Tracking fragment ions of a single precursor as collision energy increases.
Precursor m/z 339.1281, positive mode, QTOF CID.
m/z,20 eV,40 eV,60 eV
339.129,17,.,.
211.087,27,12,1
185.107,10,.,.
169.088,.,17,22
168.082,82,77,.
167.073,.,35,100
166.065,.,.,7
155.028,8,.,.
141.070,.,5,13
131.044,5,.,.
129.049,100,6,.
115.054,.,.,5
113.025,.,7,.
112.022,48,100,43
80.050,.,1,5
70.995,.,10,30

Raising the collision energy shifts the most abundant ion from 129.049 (C5H9N2S+) to 167.073 (C12H9N+).
Which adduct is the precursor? [M+H]+. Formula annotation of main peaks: 211.087 C13H11N2O+; 169.088 C12H11N+; 168.082 C12H10N+; 167.073 C12H9N+; 129.049 C5H9N2S+; 112.022 C5H6NS+. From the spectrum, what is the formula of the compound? C18H18N4OS. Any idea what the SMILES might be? Cc1nc(CNC(=O)NC(c2ccccc2)c2ccncc2)cs1. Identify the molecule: 3-[(2-methyl-1,3-thiazol-4-yl)methyl]-1-[phenyl(pyridin-4-yl)methyl]urea.
